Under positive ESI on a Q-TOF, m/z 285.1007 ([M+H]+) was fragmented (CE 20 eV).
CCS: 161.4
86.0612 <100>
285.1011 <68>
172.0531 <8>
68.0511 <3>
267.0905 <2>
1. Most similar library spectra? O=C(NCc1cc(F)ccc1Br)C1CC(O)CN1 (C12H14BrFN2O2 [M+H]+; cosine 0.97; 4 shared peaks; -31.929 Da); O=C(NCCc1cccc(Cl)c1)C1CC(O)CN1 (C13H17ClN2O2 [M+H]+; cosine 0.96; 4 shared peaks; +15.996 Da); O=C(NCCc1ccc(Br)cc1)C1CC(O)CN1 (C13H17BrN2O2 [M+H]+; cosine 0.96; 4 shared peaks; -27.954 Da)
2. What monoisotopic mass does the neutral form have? 284.0928
3. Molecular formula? C13H17ClN2O3
4. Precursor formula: C13H18ClN2O3+
5. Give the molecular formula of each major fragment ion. 172.0531 C8H11ClNO+; 86.0612 C4H8NO+; 68.0511 C4H6N+
6. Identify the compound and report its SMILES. O=C(NCCOc1cccc(Cl)c1)C1CC(O)CN1
